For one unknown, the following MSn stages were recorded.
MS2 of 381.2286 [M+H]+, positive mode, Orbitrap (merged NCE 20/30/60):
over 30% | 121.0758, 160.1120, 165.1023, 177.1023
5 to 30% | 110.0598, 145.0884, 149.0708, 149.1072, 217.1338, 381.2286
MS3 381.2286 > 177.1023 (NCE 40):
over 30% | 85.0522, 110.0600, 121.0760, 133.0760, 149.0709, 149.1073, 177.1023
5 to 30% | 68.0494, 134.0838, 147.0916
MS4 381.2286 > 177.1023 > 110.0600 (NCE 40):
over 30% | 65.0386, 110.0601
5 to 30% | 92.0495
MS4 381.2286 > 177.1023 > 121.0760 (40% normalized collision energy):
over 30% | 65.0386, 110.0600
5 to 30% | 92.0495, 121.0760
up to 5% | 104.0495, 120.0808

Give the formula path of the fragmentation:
C22H29N4O2+ -(C12H16N2O)-> C10H13N2O+ -(C3H4O)-> C7H9N2+
1. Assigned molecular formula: C22H28N4O2
2. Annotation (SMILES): CN(C)c1ccc(C2(C(=O)NCc3cccnc3N3CCOCC3)CC2)cc1
